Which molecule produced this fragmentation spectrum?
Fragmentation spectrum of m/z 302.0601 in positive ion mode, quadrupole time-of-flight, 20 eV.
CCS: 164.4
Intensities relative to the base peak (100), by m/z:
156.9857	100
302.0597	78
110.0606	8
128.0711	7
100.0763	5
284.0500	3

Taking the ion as [M+H]+, the neutral mass is 302.0601 - 1.0073 = 301.0528 Da.
Taking C13H13ClFNO4 from the 52 candidates at 10 ppm (+3.7 ppm error, RDBE 7).
Major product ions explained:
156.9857 C7H3ClFO+, loss of C6H11NO3
128.0711 C6H10NO2+, loss of C7H4ClFO2
100.0763 C5H10NO+, loss of C8H4ClFO3
The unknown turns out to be 1-(4-chloro-2-fluorobenzoyl)-4-hydroxypiperidine-4-carboxylic acid; its formula is C13H13ClFNO4 and its SMILES is O=C(c1ccc(Cl)cc1F)N1CCC(O)(C(=O)O)CC1.
